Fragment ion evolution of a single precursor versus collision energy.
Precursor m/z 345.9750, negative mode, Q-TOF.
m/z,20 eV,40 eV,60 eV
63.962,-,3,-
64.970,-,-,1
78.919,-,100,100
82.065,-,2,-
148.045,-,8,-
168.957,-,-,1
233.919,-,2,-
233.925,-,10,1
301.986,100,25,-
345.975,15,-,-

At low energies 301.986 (C11H13BrNO2S-) dominates the spectrum; 78.919 (Br-) does so at high energies.
{"adduct": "[M-H]-", "fragments": "301.986 C11H13BrNO2S-; 78.919 Br-", "formula": "C12H14BrNO4S", "smiles": "O=C(O)c1ccc(S(=O)(=O)NC2CCCC2)c(Br)c1"}
